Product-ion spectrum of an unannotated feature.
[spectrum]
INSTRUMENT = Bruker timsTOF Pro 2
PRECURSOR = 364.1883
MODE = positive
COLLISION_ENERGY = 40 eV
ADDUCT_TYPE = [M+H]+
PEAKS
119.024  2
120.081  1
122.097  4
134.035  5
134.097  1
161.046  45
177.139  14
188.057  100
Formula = C19H21N7O
Groups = urea; pyridine; piperidine
Smiles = Cc1ccc(C2CCN(C(=O)Nc3ccc(-n4nccn4)nc3)CC2)cn1
